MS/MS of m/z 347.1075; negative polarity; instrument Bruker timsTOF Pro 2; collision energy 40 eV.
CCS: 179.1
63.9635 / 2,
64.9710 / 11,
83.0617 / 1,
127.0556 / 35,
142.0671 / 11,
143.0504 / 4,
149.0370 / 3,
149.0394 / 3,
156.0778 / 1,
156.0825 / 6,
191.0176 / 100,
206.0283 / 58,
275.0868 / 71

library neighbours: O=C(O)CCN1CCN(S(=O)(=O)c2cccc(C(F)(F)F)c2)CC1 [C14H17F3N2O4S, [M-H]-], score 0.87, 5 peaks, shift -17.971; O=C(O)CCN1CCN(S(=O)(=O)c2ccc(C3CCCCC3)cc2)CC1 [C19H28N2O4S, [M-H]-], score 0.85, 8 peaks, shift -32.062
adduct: [M-H]-
candidate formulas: C17H20N2O4S (+1.1 ppm), C17H18ClFN4O (-1.6 ppm), C13H20N2O9 (-6.0 ppm); 92 CHNOPSFCl formulas within 10 ppm
formula: C17H20N2O4S
precursor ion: C17H19N2O4S-
groups: carboxylic acid, tertiary amine, sulfonamide, benzene ring, piperazine
smiles: O=C(O)CCN1CCN(S(=O)(=O)c2ccc3ccccc3c2)CC1
name: 3-[4-(naphthalene-2-sulfonyl)piperazin-1-yl]propanoic acid
